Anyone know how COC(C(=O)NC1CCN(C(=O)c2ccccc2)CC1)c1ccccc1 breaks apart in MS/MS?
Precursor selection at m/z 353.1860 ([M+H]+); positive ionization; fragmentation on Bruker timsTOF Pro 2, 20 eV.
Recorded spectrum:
105.0339 <100> "C7H5O+", 186.0918 <91> "C12H12NO+", 188.1074 <87> "C12H14NO+", 293.1652 <40> "C19H21N2O+", 353.1863 <39> "C21H25N2O3+", 321.1600 <37> "C20H21N2O2+", 199.1231 <24> "C13H15N2+", 146.0969 <18> "C10H12N+", 121.0653 <8> "C8H9O+", 77.0385 <3> "C6H5+", 82.0653 <3> "C5H8N+"
Collision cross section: 183.6
